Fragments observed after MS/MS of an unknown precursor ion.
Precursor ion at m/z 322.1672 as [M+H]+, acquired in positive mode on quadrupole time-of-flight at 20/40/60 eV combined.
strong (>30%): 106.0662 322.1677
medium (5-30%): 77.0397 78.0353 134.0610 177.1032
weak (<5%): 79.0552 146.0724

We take [M+H]+, so the intact neutral weighs 322.1672 - 1.0073 = 321.1599 Da.
Candidates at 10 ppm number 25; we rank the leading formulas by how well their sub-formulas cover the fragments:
C15H20FN5O2 -0.6 ppm, 100%
C10H21ClFN9 +2.1 ppm, 100%
C16H24N3O2P -2.1 ppm, 100%
C18H19N5O +3.0 ppm, 100%
Equal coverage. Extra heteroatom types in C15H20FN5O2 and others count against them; C18H19N5O stands (+3.0 ppm, RDBE 12).
Identify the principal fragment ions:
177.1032 C10H13N2O+, loss of C8H7N3
146.0724 C8H8N3+, loss of C10H12N2O
134.0610 C8H8NO+, loss of C10H12N4
106.0662 C7H8N+, loss of C11H12N4O
78.0353 C5H4N+, loss of C13H16N4O
77.0397 C6H5+, loss of C12H15N5O
Structural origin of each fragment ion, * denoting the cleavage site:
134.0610 *C(=O)c1ncccc1CC
106.0662 *c1ncccc1CC
Record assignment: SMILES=O=C(c1ncccc1CC)N1CCN(c2cc(C#N)ccn2)CC1; formula=C18H19N5O
